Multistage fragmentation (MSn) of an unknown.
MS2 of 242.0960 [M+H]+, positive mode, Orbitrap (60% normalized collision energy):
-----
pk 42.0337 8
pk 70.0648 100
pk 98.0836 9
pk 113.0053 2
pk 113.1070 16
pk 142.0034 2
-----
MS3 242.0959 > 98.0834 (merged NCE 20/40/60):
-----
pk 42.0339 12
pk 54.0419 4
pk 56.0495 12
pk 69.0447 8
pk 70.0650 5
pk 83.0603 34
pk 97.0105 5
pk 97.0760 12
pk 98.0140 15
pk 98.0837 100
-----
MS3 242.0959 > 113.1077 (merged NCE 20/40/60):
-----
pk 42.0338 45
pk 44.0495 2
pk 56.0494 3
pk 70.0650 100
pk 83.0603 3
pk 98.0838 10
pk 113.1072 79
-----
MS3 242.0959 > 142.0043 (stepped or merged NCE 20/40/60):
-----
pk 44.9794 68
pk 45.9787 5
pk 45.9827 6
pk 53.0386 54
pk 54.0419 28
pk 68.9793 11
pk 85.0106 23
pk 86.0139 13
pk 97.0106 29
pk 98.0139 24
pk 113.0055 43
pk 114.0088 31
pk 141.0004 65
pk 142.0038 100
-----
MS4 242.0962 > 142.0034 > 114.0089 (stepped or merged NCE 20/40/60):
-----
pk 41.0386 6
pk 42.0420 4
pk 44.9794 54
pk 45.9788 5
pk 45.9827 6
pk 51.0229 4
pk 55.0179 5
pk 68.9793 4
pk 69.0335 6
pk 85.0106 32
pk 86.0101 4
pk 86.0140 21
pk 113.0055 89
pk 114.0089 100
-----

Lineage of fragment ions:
C10H16N3O2S+ -(C5H6NO2S)-> C5H10N2+
C10H16N3O2S+ -(C4H3NO2S)-> C6H13N2+
1. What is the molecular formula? C10H15N3O2S
2. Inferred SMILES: CN1CCN(Cc2nc(C(=O)O)cs2)CC1
